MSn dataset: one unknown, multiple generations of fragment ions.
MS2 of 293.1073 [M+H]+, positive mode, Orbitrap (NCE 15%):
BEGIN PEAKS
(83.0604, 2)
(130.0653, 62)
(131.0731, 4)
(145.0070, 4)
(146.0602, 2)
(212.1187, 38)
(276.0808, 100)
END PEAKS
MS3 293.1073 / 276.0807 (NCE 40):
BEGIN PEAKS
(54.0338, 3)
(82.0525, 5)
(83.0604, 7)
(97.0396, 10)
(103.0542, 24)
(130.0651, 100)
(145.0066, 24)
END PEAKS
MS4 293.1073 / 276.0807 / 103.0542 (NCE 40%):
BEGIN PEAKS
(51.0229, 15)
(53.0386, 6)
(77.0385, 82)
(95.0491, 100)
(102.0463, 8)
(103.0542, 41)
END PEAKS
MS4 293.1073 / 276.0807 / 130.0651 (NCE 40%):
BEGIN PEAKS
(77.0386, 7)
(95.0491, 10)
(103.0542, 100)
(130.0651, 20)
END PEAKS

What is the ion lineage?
C13H17N4O2S+, minus H3N gives C13H14N3O2S+, minus C5H7N3O2S gives C8H7+
C13H17N4O2S+, minus H3N gives C13H14N3O2S+, minus C4H6N2O2S gives C9H8N+
formula	C13H16N4O2S
smiles	Cn1nccc1S(=O)(=O)NC1Cc2ccccc2C1N
